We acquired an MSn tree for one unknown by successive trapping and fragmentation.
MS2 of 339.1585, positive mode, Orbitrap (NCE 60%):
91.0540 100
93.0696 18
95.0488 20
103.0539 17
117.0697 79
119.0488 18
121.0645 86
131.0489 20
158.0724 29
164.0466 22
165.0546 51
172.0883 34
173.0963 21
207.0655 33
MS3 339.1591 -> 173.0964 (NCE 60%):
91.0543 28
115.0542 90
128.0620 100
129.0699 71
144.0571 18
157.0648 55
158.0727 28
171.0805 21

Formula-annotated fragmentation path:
C21H23O4+ -(C9H10O3)-> C12H13O+
Adduct: [M+H-2H2O]+. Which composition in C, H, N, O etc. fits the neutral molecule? C21H26O6. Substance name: 1-[4-[2-(7-methoxy-1,3-benzodioxol-5-yl)ethyl]phenoxy]-3-methylbutane-2,3-diol. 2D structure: COc1cc(CCc2ccc(OCC(O)C(C)(C)O)cc2)cc2c1OCO2.
